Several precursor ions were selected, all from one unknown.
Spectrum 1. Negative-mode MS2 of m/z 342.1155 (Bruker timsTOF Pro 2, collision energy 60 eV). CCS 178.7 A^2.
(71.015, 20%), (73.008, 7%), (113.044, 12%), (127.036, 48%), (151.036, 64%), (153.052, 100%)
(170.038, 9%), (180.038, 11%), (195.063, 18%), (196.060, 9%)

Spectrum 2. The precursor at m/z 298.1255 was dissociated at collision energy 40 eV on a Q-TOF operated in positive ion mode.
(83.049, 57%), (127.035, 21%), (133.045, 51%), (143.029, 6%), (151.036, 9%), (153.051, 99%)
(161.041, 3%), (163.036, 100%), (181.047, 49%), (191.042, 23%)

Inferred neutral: 297.1173 from 342.1155 as [M+HCOO]-; 297.1182 from 298.1255 as [M+H]+
Based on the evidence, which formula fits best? C15H17F2NO3
What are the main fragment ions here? from the [M+HCOO]- precursor, 195.063 C11H9F2O-; 153.052 C9H7F2-; 151.036 C9H5F2-; 127.036 C7H5F2-; 71.015 C3H3O2-
Compound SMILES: O=C(NCC1(O)CCOC1)C1CC1c1ccc(F)c(F)c1
